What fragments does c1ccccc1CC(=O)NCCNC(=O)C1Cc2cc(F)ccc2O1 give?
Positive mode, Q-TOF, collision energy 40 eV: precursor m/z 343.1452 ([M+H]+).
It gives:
208.078[1000]
91.054[702]
105.070[369]
137.040[337]
162.092[241]
149.097[237]
72.045[133]
109.045[98]
207.093[93]
121.102[83]
121.065[72]
110.097[65]
153.102[36]
79.054[29]
165.036[27]
77.039[26]
